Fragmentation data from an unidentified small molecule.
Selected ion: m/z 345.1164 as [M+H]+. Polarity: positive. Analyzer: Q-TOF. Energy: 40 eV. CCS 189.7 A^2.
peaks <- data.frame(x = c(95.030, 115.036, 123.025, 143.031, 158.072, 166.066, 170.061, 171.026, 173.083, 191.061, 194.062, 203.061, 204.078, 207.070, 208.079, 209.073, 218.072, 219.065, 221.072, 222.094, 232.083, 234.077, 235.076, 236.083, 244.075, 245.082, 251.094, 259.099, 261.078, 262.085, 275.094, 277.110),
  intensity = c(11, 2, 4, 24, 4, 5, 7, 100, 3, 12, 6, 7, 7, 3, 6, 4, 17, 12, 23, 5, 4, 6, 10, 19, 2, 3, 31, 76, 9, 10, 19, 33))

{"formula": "C17H14F2N4O2", "smiles": "Cn1cnc(-c2cccc(NC(=O)c3cccc(OC(F)F)c3)c2)n1"}
